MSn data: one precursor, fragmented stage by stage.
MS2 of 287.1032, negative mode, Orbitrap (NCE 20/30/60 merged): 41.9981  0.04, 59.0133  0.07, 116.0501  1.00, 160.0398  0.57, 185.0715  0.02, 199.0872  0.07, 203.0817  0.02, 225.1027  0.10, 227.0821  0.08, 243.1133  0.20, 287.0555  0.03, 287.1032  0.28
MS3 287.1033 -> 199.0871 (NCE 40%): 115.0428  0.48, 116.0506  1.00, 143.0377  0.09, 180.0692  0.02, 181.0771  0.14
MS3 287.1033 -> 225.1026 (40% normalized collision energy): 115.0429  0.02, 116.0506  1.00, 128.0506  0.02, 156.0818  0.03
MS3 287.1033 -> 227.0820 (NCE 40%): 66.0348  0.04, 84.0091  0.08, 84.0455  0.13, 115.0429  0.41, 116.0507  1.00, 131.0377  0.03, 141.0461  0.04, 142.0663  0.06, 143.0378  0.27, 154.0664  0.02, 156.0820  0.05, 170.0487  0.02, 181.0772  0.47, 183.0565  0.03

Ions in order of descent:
C15H15N2O4- -(C3H4O3)-> C12H11N2O-
C15H15N2O4- -(CH2O3)-> C14H13N2O-
C15H15N2O4- -(C2H4O2)-> C13H11N2O2-
1. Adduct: [M-H]-
2. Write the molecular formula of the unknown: C15H16N2O4
3. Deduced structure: O=C(O)CC1CN(C(=O)c2cc3ccccc3[nH]2)CCO1
